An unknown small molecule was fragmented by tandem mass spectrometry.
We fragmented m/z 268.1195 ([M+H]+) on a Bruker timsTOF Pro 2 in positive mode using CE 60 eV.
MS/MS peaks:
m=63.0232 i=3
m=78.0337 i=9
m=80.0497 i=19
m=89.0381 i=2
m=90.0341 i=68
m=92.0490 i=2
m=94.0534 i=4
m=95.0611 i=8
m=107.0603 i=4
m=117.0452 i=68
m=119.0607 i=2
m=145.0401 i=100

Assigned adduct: [M+H]+. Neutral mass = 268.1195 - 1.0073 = 267.1122 Da.
The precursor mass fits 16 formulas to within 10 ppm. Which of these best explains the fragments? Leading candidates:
C6H15ClFN9 -0.3 ppm, 70%
C14H13N5O +0.8 ppm, 100%
C11H14FN5O2 -3.5 ppm, 100%
C12H18N3O2P -5.4 ppm, 100%
Coverage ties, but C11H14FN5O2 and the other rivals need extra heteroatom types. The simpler C14H13N5O is right (+0.8 ppm; RDBE 11).
Top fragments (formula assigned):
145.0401 C8H5N2O+, loss of C6H9N3
117.0452 C7H5N2+, loss of C7H9N3O
90.0341 C6H4N+, loss of C8H10N4O
80.0497 C5H6N+, loss of C9H8N4O
78.0337 C5H4N+, loss of C9H10N4O
Parts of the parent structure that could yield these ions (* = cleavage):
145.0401 *C(=O)c1cnn2ccccc12
117.0452 *c1cnn2ccccc12
The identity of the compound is O=C(c1cnn2ccccc12)N1CCc2nc[nH]c2C1, formula C14H13N5O.
